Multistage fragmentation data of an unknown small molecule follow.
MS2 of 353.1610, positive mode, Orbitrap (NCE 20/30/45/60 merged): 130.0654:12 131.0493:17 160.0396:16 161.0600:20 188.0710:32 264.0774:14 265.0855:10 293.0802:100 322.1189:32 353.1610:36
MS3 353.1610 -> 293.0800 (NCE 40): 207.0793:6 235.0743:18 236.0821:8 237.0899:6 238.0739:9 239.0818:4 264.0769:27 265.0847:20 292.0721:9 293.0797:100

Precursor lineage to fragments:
C19H21N4O3+ -(C3H10N)-> C16H11N3O3+
1. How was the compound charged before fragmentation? [M+H]+
2. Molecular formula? C19H20N4O3
3. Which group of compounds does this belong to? Organoheterocyclic compounds > Benzodiazepines
4. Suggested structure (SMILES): CNC(=O)N1N=C(c2ccc(N)cc2)c2cc3c(cc2CC1C)OCO3
